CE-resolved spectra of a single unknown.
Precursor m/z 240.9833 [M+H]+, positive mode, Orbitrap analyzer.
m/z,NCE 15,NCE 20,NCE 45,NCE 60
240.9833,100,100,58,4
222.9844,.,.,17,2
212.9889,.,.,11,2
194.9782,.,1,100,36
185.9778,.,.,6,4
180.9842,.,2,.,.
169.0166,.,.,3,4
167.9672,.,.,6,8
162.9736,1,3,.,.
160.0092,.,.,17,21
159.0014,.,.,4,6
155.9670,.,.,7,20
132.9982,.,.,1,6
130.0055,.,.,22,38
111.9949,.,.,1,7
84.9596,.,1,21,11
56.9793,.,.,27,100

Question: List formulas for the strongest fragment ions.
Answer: 212.9889 C8H6ClN2OS+; 194.9782 C8H4ClN2S+; 160.0092 C8H4N2S+
Question: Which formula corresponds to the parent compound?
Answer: C9H5ClN2O2S
Question: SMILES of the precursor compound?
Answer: O=C(O)c1csc(-c2ncccc2Cl)n1
